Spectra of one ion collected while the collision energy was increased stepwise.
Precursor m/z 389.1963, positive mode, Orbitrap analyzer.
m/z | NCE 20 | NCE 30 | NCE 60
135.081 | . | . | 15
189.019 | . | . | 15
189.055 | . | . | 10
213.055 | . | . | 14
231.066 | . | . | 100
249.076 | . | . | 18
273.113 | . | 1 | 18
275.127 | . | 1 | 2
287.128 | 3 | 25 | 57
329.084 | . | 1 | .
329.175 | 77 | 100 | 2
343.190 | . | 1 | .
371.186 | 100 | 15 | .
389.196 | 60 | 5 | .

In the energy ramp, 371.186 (C22H27O5+) starts as the base peak and 231.066 (C13H11O4+) ends as it.
Q: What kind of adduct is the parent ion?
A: [M+H]+
Q: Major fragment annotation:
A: 371.186 C22H27O5+; 329.175 C20H25O4+; 287.128 C17H19O4+; 273.113 C16H17O4+; 249.076 C13H13O5+; 231.066 C13H11O4+; 213.055 C13H9O3+
Q: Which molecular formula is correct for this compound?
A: C22H28O6
Q: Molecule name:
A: Isoapetalic acid
Q: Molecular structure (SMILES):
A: C(C(=O)O)C(CCC)c1c2c(c(O)c3c1OC(C)C(C)C3=O)C=CC(C)(C)O2
